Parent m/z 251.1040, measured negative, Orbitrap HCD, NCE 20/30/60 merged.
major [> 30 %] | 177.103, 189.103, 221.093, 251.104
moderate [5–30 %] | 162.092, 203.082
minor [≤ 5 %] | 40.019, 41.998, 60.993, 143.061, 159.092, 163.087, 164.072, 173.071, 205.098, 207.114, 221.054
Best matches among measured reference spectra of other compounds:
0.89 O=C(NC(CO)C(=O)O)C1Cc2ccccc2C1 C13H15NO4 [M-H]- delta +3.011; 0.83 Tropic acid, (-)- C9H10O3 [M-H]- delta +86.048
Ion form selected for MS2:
[M-H]-
Computed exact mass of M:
252.1110
Candidate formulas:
C12H22ClFS (-0.8 ppm), C12H16N2O4 (+1.1 ppm), C9H17FN2O5 (-3.5 ppm), C7H17ClN6O2 (+4.5 ppm); 6 CHNOPSFCl formulas within 5 ppm
Which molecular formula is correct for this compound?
C12H16N2O4
Which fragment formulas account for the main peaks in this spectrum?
221.093 C11H13N2O3-; 203.082 C11H11N2O2-; 189.103 C11H13N2O-; 177.103 C10H13N2O-; 162.092 C10H12NO-
Structurally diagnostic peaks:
41.998 = cyanate
Structure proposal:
CN(C)c1cccc(C(=O)NC(CO)C(=O)O)c1
